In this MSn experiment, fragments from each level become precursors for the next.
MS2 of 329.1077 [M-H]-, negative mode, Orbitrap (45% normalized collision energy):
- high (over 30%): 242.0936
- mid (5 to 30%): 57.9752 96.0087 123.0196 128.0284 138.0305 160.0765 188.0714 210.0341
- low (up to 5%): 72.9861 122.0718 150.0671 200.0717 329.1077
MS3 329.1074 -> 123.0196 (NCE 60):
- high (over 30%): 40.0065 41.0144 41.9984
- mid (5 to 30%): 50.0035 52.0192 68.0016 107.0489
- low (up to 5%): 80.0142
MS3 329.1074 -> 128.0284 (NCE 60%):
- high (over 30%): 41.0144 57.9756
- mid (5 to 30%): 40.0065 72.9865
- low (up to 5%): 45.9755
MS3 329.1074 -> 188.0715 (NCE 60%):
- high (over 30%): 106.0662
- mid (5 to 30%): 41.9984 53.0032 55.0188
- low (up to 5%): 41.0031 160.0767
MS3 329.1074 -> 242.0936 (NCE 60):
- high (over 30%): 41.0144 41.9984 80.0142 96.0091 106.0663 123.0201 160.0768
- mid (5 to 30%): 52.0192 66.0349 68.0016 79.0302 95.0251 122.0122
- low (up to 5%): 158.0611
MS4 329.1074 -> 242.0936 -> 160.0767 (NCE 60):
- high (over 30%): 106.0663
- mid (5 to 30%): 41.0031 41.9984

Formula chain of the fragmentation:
C16H17N4O2S- -(C11H14N2S)-> C5H3N2O2-
C16H17N4O2S- -(C12H11NO2)-> C4H6N3S-
C16H17N4O2S- -(C5H7N3S)-> C11H10NO2-
1. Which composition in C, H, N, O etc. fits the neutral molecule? C16H18N4O2S
2. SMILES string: CCc1nnc(NC(=O)C2CC(=O)N(c3cccc(C)c3)C2)s1
